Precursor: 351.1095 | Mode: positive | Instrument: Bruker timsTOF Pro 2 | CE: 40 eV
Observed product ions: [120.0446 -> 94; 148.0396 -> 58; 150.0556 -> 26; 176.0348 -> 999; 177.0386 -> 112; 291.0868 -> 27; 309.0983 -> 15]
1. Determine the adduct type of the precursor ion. [M+H]+
2. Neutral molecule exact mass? 350.1015
3. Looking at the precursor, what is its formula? C18H15N4O4+
4. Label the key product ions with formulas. 176.0348 C9H6NO3+; 148.0396 C8H6NO2+; 120.0446 C7H6NO+
5. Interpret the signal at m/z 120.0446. C7H6NO+
6. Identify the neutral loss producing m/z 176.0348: C9H9N3O
7. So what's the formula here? C18H14N4O4
8. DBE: 14
9. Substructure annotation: amide; benzene ring
10. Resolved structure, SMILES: Cc1nc(-c2cccc(NC(=O)c3cccc4c3oc(=O)n4C)c2)no1
